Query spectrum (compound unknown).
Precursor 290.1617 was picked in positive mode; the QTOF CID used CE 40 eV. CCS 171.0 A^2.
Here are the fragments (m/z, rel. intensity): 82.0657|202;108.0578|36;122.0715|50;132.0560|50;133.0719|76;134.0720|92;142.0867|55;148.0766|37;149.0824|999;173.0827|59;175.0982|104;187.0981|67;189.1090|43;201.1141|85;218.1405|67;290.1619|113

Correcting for [M+H]+, the parent compound comes out at 290.1617 - 1.0073 = 289.1544 Da.
The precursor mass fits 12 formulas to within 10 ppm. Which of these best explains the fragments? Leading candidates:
C14H19N5O2 +1.9 ppm, 98%
C11H20FN5O3 -2.1 ppm, 23%
C12H24N3O3P -3.8 ppm, 87%
C13H24ClN3O2 -4.4 ppm, 33%
C13H23NO6 +6.5 ppm, 85%
Formula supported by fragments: C14H19N5O2, +1.9 ppm, RDBE 8.
Proposed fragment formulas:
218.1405 C11H16N5+, loss of C3H4O2
201.1141 C11H13N4+, loss of C3H7NO2
187.0981 C10H11N4+, loss of C4H9NO2
175.0982 C9H11N4+, loss of C5H9NO2
173.0827 C9H9N4+, loss of C5H11NO2
149.0824 C7H9N4+, loss of C7H11NO2
142.0867 C7H12NO2+, loss of C7H8N4
134.0720 C7H8N3+, loss of C7H12N2O2
82.0657 C5H8N+, loss of C9H12N4O2
Annotation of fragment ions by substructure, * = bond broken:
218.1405 *N1CCC(Nc2ccc3nc(C)cn3n2)C1
201.1141 *CCC(C*)Nc1ccc2nc(C)cn2n1
149.0824 *Nc1ccc2nc(C)cn2n1
142.0867 *C1CCN(C(=O)COC)C1
The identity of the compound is N(c1ccc2nc(C)cn2n1)C1CCN(C(=O)COC)C1, formula C14H19N5O2.
